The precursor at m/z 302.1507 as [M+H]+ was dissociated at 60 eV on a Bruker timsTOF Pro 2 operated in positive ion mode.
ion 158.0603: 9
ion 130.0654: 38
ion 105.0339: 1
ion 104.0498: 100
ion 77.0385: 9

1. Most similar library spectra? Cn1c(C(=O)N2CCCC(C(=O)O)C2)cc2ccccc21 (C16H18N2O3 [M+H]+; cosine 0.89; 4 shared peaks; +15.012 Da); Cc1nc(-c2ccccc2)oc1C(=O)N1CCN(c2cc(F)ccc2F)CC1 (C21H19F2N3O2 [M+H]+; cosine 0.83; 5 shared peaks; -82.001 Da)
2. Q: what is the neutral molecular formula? C16H19N3O3
3. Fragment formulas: 158.0603 C10H8NO+, 130.0654 C9H8N+, 77.0385 C6H5+
4. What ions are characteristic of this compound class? 77.0385 = phenyl
5. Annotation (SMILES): NC(=O)C1(O)CCN(Cc2cnc(-c3ccccc3)o2)CC1
